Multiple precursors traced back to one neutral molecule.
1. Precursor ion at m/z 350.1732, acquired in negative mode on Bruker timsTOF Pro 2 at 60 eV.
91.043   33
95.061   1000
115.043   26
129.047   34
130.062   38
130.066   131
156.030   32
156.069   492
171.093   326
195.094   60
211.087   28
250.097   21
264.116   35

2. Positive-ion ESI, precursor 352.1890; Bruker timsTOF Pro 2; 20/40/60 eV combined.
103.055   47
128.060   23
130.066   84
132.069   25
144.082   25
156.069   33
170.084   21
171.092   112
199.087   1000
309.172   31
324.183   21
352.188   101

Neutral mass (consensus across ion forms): 351.1805 from 350.1732 as [M-H]-, 351.1817 from 352.1890 as [M+H]+
{"formula": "C18H21N7O", "fragments": "from the [M-H]- precursor, 264.116 C16H14N3O-, 171.093 C11H11N2-, 156.069 C10H8N2-, 130.066 C9H8N-, 95.061 C5H7N2-", "smiles": "Cc1cc(C)n(-c2ccc(C(=O)N3CCCC(c4nnn[nH]4)C3)cc2)n1", "name": "1-[4-(3,5-dimethyl-1H-pyrazol-1-yl)benzoyl]-3-(1H-1,2,3,4-tetrazol-5-yl)piperidine"}
